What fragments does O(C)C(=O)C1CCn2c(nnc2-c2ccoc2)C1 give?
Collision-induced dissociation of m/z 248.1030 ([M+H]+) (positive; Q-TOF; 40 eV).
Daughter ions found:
STRONG: [160.0875 [C9H10N3+],188.0824 [C10H10N3O+]]
MEDIUM: [78.0346,94.0290,95.0607,133.0764,148.0508 [C7H6N3O+],149.0585,158.0718 [C9H8N3+],159.0788,186.0669 [C10H8N3O+],248.1037 [C12H14N3O3+]]
WEAK: [80.0500,81.0455,106.0656,119.0604,120.0563 [C6H6N3+],134.0734 [C7H8N3+],145.0639,173.0587]
CCS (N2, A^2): 152.2
